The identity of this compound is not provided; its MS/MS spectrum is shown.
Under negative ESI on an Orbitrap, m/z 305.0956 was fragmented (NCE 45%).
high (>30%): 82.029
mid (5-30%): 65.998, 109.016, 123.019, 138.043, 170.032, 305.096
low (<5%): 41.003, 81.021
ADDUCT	[M-H]-
NEUTRAL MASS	306.1038
PRECURSOR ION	C15H17N2O3S-
FRAGMENTS	138.043 C6H6N2O2-; 123.019 C5H3N2O2-; 109.016 C5H3NO2-; 82.029 C4H4NO-; 81.021 C4H3NO-; 65.998 C3NO-
FORMULA	C15H18N2O3S
RDBE	8
GROUPS	amide; thiophene
SMILES	Cc1oncc1C(=O)NCC1(c2cccs2)CCOCC1
